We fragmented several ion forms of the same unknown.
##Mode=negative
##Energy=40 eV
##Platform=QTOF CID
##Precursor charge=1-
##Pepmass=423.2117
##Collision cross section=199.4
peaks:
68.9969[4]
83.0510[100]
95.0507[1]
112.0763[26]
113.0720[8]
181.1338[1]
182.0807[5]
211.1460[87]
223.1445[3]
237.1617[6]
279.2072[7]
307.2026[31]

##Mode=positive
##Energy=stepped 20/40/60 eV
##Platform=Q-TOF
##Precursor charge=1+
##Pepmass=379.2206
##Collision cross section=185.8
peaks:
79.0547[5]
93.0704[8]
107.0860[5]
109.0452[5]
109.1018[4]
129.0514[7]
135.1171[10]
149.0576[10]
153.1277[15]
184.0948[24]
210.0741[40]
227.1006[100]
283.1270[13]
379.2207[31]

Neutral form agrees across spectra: 378.2135 from 423.2117 as [M+HCOO]-; 378.2133 from 379.2206 as [M+H]+.
1. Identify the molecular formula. C18H29F3N2O3
2. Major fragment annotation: from the [M+H]+ precursor, 283.1270 C11H18F3N2O3+, 227.1006 C8H14F3N2O2+, 210.0741 C8H11F3NO2+, 184.0948 C7H13F3NO+, 153.1277 C10H17O+
3. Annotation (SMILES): O=C(NC1CCOC2(CCCCC2)C1)N1CCCC(C(O)C(F)(F)F)C1
